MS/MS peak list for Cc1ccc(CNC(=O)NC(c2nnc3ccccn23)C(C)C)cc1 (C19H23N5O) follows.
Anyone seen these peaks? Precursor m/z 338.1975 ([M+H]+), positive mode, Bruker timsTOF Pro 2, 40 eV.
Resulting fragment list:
217.109 23 C11H13N4O+
174.103 30 C10H12N3+
174.054 3 C8H6N4O+
146.059 4 C9H8NO+
120.056 100 C6H6N3+
105.070 7 C8H9+
93.045 8 C5H5N2+
72.082 6 C4H10N+
CCS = 183.6
